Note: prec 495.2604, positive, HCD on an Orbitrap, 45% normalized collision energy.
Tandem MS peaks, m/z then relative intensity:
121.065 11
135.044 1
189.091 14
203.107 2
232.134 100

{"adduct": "[M+H]+", "neutral_mass": "494.2529", "candidate_formulas": "C27H34N4O5 (+0.4 ppm), C14H33F3N10O6 (-1.1 ppm), C22H34F4N4O4 (+3.0 ppm), C32H37ClF2 (-4.2 ppm), C17H32F6N8O2 (-4.3 ppm); 98 CHNOPSFCl formulas within 5 ppm", "formula": "C27H34N4O5", "precursor_ion": "C27H35N4O5+", "smiles": "COc1ccc(C(=O)C2CCN(CC(=O)N(Cc3nc4c(c(=O)[nH]3)COCC4)CC3CC3)CC2)cc1", "name": "NVP-TNKS656"}
